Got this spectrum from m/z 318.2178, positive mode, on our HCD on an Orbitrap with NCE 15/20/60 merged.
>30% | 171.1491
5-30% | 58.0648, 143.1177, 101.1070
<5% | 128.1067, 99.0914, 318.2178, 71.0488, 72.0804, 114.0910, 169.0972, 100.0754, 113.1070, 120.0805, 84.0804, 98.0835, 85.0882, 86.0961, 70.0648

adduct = [M+H]+
formula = C18H27N3O2
name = N-(3,4-dimethylphenyl)-4-(oxolan-3-yl)-1,4-diazepane-1-carboxamide
smiles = Cc1ccc(NC(=O)N2CCCN(C3CCOC3)CC2)cc1C
